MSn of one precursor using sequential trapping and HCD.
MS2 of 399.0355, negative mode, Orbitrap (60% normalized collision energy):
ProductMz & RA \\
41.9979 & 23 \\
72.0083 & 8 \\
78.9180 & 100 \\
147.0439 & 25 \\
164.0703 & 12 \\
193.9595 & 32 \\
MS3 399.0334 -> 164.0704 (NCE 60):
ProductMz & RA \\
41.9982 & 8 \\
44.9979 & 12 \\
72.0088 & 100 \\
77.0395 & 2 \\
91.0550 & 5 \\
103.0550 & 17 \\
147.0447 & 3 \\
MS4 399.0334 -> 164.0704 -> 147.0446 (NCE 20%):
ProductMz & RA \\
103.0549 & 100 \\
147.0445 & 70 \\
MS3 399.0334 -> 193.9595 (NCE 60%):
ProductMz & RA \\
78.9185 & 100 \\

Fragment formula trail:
C19H16BrN2O3- -(C10H6BrNO)-> C9H10NO2- -(H3N)-> C9H7O2-
C19H16BrN2O3- -(C11H11NO3)-> C8H5BrN-
adduct	[M-H]-
formula	C19H17BrN2O3
smiles	O=C(Cn1ccc2c(Br)cccc21)NC(Cc1ccccc1)C(=O)O
